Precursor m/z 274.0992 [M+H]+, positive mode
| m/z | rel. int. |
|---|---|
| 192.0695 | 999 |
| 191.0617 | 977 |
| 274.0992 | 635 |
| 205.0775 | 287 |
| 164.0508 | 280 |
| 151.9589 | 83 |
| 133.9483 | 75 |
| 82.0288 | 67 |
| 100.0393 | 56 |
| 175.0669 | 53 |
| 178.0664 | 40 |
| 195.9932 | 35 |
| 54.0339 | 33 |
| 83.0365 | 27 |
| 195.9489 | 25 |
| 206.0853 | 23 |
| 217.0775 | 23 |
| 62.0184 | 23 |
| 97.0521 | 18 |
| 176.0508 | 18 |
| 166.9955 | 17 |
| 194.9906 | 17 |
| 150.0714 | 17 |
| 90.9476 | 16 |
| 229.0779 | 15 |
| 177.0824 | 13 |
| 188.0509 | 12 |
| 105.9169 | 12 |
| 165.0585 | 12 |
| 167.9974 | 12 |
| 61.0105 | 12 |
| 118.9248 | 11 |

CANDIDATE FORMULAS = C16H16ClNO (-0.4 ppm), C9H15F4N3S (-1.3 ppm), C14H12FN3O2 (+2.1 ppm), C11H16ClF4N (+4.3 ppm); 13 CHNOPSFCl formulas within 5 ppm
FORMULA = C14H12FN3O2
GROUPS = benzene ring, pyrazole, aryl fluoride
SMILES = o1ccc(COc2cc(F)ccc2-c2ccnn2C)n1
INSTRUMENT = Orbitrap ID-X
COLLISION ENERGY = NCE 30
